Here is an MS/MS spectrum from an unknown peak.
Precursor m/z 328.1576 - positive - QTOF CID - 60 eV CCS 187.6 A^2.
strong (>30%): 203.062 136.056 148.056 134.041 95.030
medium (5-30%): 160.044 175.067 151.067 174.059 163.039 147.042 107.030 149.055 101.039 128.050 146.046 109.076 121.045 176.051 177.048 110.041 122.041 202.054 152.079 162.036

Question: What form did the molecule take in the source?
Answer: [M+H]+
Question: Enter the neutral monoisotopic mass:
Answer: 327.1495
Question: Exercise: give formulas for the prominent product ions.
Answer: 203.062 C11H8FN2O+, 160.044 C9H5FN2+, 95.030 C6H4F+
Question: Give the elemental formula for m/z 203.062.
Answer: C11H8FN2O+
Question: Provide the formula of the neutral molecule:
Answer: C17H18FN5O
Question: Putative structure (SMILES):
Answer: Cc1nn(C)c(C)c1NC(=O)c1cnn(-c2ccc(F)cc2)c1C
